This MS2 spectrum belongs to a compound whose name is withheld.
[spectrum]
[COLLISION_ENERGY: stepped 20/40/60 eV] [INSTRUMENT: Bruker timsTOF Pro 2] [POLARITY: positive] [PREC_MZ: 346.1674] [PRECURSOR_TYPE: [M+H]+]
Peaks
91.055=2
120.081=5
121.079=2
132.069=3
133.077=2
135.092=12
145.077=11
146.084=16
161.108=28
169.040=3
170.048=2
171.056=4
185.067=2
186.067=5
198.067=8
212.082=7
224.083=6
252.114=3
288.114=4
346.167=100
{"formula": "C20H19N5O", "smiles": "Cc1nccc(C2CCCN(c3ncnc4c3oc3ccccc34)C2)n1"}
